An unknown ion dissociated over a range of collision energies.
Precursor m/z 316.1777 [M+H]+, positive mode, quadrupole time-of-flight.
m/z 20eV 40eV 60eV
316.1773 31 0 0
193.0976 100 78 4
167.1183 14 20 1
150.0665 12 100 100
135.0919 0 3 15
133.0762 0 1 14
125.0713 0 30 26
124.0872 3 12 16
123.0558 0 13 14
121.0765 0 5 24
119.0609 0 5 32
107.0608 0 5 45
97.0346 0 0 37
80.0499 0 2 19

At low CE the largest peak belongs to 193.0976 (C10H13N2O2+); by high CE, 150.0665 (C7H8N3O+) is largest.
Label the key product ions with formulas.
193.0976 C10H13N2O2+, 167.1183 C9H15N2O+, 150.0665 C7H8N3O+, 135.0919 C8H11N2+, 133.0762 C8H9N2+, 125.0713 C6H9N2O+, 124.0872 C6H10N3+, 123.0558 C6H7N2O+
Assigned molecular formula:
C16H21N5O2
Give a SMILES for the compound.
CCn1ccnc1C1OCCC1C(=O)Nc1cc(C)c(C)nn1
